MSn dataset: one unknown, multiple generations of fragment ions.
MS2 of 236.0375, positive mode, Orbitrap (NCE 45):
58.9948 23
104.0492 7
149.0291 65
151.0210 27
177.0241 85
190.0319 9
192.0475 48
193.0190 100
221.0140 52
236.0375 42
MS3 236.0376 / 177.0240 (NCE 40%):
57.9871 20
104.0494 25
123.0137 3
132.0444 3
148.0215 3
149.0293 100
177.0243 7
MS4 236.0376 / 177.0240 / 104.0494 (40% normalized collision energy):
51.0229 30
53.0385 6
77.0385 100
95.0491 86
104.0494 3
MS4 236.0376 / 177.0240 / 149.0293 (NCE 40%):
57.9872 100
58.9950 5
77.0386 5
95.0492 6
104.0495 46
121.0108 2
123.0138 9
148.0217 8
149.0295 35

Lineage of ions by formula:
C11H10NO3S+, minus C2H3O2 gives C9H7NOS+, minus CO gives C8H7NS+
1. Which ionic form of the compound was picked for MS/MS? [M+H]+
2. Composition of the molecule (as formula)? C11H9NO3S
3. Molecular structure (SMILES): COc1ccc(-c2ncc(C(=O)O)s2)cc1
